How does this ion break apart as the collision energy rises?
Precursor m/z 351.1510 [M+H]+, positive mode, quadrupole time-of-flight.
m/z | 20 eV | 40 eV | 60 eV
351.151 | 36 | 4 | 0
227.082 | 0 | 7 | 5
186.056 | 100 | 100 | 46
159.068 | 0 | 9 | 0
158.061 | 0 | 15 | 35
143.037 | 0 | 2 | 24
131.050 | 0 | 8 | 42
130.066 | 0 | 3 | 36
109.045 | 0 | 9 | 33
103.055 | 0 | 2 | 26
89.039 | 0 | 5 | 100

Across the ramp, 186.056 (C11H8NO2+) is the base peak at the low end and 89.039 (C7H5+) at the high end.
{"formula": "C21H19FN2O2", "smiles": "Cn1cc(C(=O)N(Cc2cccc(F)c2)C2CC2)c2ccccc2c1=O"}
